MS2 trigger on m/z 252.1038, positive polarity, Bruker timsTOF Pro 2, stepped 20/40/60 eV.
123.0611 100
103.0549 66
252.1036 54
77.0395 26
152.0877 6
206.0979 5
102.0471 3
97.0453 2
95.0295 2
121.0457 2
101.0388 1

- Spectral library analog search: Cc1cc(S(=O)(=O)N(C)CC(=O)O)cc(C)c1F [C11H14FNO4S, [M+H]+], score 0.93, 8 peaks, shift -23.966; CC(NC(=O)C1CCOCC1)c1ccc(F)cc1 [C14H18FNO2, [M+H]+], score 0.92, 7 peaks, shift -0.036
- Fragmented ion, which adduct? [M+H]+
- Chemical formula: C13H14FNO3
- Structural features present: carboxylic acid, lactam, benzene ring, aryl fluoride
- Structure, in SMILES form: C(CN1CC(C(=O)O)CC1=O)c1ccc(F)cc1
- Substance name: 1-[2-(4-fluorophenyl)ethyl]-5-oxopyrrolidine-3-carboxylic acid
